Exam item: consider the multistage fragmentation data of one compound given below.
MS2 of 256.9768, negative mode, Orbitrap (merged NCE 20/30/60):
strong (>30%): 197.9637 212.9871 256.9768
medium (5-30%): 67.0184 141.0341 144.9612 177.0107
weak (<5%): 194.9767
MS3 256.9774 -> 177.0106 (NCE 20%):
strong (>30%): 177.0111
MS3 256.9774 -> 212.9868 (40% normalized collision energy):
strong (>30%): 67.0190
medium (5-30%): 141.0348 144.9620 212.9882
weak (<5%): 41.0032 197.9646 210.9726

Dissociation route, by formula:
C11H7Cl2O3- -(CHClO2)-> C10H6ClO-
C11H7Cl2O3- -(CO2)-> C10H7Cl2O-
Anyone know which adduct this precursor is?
[M-H]-
Best-fit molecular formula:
C11H8Cl2O3
What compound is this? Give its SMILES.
OC(=O)C1CC1C(=O)c1ccc(Cl)c(Cl)c1
